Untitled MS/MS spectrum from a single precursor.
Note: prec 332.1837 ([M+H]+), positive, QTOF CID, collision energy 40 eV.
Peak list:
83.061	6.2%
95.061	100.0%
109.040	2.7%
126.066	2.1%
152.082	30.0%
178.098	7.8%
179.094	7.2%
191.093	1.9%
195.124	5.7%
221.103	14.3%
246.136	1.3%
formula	C15H21N7O2
smiles	COc1ccnc(N2CCN(C(=O)NCc3cnn(C)c3)CC2)n1
name	4-(4-methoxypyrimidin-2-yl)-N-[(1-methyl-1H-pyrazol-4-yl)methyl]piperazine-1-carboxamide
